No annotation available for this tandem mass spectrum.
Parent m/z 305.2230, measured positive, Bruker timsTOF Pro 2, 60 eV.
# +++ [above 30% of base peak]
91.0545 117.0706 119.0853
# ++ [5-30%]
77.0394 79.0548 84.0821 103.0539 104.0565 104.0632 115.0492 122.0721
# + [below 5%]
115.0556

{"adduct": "[M+H]+", "formula": "C18H28N2O2", "smiles": "CCN(CC(=O)O)C1CCN(C(C)c2cccc(C)c2)CC1"}
